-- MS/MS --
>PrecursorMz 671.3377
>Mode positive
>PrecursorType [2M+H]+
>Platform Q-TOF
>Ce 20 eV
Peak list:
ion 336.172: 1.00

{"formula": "C17H22FN3O3"}
